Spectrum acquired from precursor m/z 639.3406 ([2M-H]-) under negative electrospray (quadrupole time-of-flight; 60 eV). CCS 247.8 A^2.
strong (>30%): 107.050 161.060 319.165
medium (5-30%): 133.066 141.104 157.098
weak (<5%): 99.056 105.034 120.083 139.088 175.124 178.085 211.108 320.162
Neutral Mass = 320.1736
Formula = C17H24N2O4
Smiles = Cc1ccccc1OC(C)C(=O)N1CCN(CCC(=O)O)CC1
